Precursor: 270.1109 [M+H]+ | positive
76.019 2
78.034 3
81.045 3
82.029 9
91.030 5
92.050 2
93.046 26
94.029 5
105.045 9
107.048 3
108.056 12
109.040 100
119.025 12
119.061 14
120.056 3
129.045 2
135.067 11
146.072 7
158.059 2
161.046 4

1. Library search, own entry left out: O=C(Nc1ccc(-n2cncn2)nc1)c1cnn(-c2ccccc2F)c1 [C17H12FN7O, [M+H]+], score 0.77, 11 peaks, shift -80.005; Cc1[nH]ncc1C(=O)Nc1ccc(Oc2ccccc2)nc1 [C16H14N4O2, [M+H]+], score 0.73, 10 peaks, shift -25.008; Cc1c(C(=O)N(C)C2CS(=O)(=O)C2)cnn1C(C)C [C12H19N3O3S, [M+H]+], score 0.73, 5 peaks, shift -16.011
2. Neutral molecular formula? C12H11N7O
3. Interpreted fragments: 109.040 C5H5N2O+, 108.056 C5H6N3+, 93.046 C5H5N2+
4. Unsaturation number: 11
5. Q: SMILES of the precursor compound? Cn1cc(C(=O)Nc2ccc(-n3cncn3)nc2)cn1
6. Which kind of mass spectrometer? Bruker timsTOF Pro 2
7. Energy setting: 60 eV
8. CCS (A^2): 170.0
